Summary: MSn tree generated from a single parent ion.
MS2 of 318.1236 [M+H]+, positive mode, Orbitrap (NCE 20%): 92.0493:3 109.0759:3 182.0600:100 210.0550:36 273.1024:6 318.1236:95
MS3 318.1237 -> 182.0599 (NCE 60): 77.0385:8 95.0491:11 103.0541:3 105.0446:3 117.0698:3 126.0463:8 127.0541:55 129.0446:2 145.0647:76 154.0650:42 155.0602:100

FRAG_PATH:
C19H16N3O2+ -(C7H8N2O)-> C12H8NO+
What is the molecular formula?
C19H15N3O2
SMILES:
O=C(CN1C(=O)c2cccc3cccc1c23)NCc1cccnc1
Any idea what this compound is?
2-(2-oxobenzo[cd]indol-1(2H)-yl)-N-(3-pyridinylmethyl)acetamide
